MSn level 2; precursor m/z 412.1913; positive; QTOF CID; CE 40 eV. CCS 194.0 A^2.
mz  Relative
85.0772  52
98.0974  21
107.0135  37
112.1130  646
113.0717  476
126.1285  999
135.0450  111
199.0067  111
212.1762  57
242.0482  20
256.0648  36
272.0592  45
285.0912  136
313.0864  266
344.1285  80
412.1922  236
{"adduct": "[M+H]+", "formula": "C19H29N3O5S", "smiles": "N(C)(CCN(CC(=O)NC)S(=O)(=O)c1cccc2c1OCCO2)C1CCCC1"}
